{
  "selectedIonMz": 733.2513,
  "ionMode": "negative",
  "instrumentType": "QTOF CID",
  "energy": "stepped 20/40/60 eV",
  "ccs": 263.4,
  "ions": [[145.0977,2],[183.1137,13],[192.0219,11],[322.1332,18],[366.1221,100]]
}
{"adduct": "[2M-H]-", "formula": "C17H22ClN3O4", "precursor_ion": "C34H43Cl2N6O8-", "fragments": "366.1221 C17H21ClN3O4-, 322.1332 C16H21ClN3O2-, 192.0219 C10H7ClNO-, 183.1137 C9H15N2O2-", "smiles": "CN(C)CCN(CC(=O)O)C(=O)C1CC(=O)N(c2ccc(Cl)cc2)C1"}
